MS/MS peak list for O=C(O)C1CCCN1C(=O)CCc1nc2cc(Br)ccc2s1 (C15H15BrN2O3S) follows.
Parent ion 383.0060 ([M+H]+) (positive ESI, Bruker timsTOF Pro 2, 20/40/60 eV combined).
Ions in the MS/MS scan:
Mass         rel. int.    label
======================================
147.0142     0.17         C8H5NS+
161.0293     0.27         C9H7NS+
225.9320     0.27         C8H5BrNS+
239.9484     0.30         C9H7BrNS+
267.9427     1.00         C10H7BrNOS+
